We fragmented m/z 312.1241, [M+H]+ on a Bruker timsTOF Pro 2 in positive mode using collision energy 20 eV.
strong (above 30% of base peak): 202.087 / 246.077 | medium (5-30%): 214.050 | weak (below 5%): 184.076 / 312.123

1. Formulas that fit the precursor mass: C12H23Cl2N3O2 (+0.3 ppm), C11H17N7O2S (+1.2 ppm), C18H17NO4 (+3.4 ppm), C19H18FNS (+7.8 ppm), C11H14FN7O3 (+8.4 ppm); 40 CHNOPSFCl formulas within 10 ppm
2. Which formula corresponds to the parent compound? C18H17NO4
3. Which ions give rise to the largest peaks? 246.077 C13H12NO4+, 214.050 C12H8NO3+, 202.087 C12H12NO2+
4. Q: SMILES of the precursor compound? C1(=O)C2C3C=CC(C3)C2C(=O)N1c1ccc(C(=O)OC)cc1C
5. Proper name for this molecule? methyl 4-{3,5-dioxo-4-azatricyclo[5.2.1.0,2,6]dec-8-en-4-yl}-3-methylbenzoate
